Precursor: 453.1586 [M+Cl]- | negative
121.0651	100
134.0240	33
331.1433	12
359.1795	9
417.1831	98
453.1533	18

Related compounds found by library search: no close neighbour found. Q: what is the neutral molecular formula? C25H26N2O4. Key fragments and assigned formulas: 417.1831 C25H25N2O4-. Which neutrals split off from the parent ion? ClH (hydrogen chloride) to 417.1831. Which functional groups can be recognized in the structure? amide; benzene ring. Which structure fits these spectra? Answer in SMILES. CCOc1ccccc1NC(=O)c1cccc(NC(=O)COc2c(C)cccc2C)c1. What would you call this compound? 3-{[(2,6-dimethylphenoxy)acetyl]amino}-N-(2-ethoxyphenyl)benzamide. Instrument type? Orbitrap ID-X. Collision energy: stepped or merged NCE 15/20/60.
